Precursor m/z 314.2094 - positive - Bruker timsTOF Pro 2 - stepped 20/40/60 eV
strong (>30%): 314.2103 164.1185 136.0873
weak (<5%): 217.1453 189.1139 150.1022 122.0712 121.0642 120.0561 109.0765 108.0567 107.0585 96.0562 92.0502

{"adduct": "[M+H]+", "formula": "C16H23N7", "smiles": "CCn1cnnc1C1CCCN(c2cc(NC3CC3)ncn2)C1"}
